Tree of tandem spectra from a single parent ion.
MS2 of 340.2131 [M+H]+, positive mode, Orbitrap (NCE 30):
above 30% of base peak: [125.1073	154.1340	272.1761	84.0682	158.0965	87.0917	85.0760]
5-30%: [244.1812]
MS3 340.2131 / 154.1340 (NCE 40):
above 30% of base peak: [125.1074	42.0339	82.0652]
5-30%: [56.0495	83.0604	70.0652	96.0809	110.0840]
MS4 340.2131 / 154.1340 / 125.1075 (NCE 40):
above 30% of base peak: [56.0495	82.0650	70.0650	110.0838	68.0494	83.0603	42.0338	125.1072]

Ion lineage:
C19H26N5O+, minus C11H10N2O gives C8H16N3+, minus CH3N gives C7H13N2+
Q: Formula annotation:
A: C19H25N5O
Q: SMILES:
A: O=C(C(c1ccccc1)n1cccn1)N1CCC(N2CCNCC2)C1
